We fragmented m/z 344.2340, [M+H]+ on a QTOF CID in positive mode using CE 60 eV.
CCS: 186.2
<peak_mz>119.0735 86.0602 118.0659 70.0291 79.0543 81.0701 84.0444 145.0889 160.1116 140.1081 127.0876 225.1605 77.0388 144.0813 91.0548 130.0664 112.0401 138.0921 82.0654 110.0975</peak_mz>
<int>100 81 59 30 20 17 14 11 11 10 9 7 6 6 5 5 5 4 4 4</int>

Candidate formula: C20H29N3O2. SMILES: CC(CNC(=O)N1CCOCC1CC1CC1)N1CCc2ccccc21. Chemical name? 3-(cyclopropylmethyl)-N-[2-(2,3-dihydro-1H-indol-1-yl)propyl]morpholine-4-carboxamide.
